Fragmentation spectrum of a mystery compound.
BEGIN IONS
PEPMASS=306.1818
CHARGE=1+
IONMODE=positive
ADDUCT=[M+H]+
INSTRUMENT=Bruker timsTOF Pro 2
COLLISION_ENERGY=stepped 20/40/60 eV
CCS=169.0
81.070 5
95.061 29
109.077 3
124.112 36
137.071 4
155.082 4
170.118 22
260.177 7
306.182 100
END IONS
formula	C16H23N3O3
groups	carboxylic acid, amide, pyrrolidine, pyrazole
smiles	Cn1nccc1CCC(=O)N1C(C(=O)O)CC2CCCCC21
